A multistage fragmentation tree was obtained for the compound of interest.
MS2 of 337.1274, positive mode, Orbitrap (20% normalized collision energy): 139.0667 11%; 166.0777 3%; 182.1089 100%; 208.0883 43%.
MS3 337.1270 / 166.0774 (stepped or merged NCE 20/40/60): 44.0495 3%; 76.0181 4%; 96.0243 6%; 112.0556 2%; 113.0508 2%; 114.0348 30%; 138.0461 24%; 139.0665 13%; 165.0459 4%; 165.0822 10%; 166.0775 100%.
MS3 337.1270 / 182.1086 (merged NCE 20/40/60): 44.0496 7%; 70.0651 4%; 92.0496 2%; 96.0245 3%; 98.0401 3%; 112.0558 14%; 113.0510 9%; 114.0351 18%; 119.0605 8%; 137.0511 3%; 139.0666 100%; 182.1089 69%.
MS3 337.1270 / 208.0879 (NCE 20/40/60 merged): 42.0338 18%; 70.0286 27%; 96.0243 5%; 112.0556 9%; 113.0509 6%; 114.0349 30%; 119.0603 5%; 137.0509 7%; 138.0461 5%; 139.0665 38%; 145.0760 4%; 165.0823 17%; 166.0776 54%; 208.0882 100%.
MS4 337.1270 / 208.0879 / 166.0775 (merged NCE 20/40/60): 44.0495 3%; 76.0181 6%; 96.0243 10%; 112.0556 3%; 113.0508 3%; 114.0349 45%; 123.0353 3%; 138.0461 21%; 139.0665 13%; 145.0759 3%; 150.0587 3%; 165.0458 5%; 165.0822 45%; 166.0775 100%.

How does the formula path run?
C16H16F3N4O+, minus C8H7F2NO gives C8H9FN3+
C16H16F3N4O+, minus C7H3F2NO gives C9H13FN3+
C16H16F3N4O+, minus C6H5F2N gives C10H11FN3O+, minus C2H2O gives C8H9FN3+
{"adduct": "[M+H]+", "formula": "C16H15F3N4O", "smiles": "O=C(Nc1cc(F)cc(F)c1)N1CCN(c2ncccc2F)CC1"}
